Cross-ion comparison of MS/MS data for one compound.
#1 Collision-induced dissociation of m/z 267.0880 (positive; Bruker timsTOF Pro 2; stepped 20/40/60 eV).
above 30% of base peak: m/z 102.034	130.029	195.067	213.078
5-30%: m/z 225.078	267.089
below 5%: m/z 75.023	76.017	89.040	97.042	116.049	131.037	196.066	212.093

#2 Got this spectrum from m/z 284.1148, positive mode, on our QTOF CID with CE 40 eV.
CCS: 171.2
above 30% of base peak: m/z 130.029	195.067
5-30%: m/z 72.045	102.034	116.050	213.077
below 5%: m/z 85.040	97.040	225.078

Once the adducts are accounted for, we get 283.1073 from 267.0880 as [M+H-NH3]+, 283.1075 from 284.1148 as [M+H]+.
1. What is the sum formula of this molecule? C14H13N5O2
2. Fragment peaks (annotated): from the [M+H]+ precursor, 213.077 C11H9N4O+, 195.067 C11H7N4+, 130.029 C8H4NO+, 102.034 C7H4N+, 72.045 C3H6NO+
3. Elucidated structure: C(N)(=O)CCn1ccc(NC(=O)c2ccc(C#N)cc2)n1
